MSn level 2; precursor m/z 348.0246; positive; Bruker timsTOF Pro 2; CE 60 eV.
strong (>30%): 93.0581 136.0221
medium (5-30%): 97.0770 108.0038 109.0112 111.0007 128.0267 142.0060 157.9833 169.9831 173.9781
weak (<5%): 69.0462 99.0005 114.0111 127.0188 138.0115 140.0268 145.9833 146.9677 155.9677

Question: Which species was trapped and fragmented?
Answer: [M+H]+
Question: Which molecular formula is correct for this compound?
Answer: C12H14ClN3O3S2
Question: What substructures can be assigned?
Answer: aniline nitrogen, sulfonamide, benzene ring, pyrazole, aryl chloride
Question: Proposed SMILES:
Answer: CCn1cc(S(=O)(=O)Nc2cccc(Cl)c2S(C)=O)cn1
Question: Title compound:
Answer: N-(3-chloro-2-methanesulfinylphenyl)-1-ethyl-1H-pyrazole-4-sulfonamide
